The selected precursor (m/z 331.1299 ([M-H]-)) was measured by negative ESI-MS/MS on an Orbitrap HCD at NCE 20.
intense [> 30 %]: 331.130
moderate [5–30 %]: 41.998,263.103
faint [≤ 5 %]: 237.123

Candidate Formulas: C17H20N2O5 (-0.1 ppm), C13H16F4N6 (-0.2 ppm), C10H26ClN4O4P (-2.5 ppm), C12H23F3N2O3S (-2.9 ppm); 29 CHNOPSFCl formulas within 5 ppm
Formula: C17H20N2O5
Fragments: 263.103 C13H15N2O4-, 41.998 CNO-
Groups: amide, methoxy, benzene ring, furan
Smiles: O=C(NCCCNC(=O)c1cc(OC)cc(OC)c1)c1ccco1
Name: N-{3-[(3,5-dimethoxybenzoyl)amino]propyl}-2-furamide
